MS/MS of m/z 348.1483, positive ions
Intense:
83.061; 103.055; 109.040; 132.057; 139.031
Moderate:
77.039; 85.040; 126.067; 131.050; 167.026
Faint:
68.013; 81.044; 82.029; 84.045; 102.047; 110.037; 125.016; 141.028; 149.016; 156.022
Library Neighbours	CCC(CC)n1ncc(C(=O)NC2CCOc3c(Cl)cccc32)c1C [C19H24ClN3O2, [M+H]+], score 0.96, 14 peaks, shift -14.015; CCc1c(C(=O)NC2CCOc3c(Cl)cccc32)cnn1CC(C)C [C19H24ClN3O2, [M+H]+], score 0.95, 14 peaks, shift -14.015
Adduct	[M+H]+
Candidate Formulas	C18H22ClN3O2 (+2.8 ppm), C14H26N3O3PS (-6.4 ppm), C19H17N5O2 (+8.1 ppm); 65 CHNOPSFCl formulas within 10 ppm
Formula	C18H22ClN3O2
Smiles	Cc1c(C(=O)NC2CCOc3c(Cl)cccc32)cnn1CC(C)C
Instrument	Bruker timsTOF Pro 2
Collision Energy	60 eV
Ccs	193.1
